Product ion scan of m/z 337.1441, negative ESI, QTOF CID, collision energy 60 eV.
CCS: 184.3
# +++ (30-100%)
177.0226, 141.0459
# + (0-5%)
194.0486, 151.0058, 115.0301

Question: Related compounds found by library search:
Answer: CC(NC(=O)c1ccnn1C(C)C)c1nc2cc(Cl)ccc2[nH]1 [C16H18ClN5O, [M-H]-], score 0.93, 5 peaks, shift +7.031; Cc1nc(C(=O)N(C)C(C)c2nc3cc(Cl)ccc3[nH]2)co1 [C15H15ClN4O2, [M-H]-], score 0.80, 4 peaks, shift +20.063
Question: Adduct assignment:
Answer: [M-H]-
Question: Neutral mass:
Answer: 338.1510
Question: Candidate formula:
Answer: C16H23ClN4O2
Question: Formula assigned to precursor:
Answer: C16H22ClN4O2-
Question: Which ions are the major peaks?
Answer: 177.0226 C9H6ClN2-, 151.0058 C7H4ClN2-, 141.0459 C9H5N2-, 115.0301 C7H3N2-
Question: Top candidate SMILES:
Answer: CCN(CC(C)(C)O)C(=O)NC(C)c1nc2cc(Cl)ccc2[nH]1
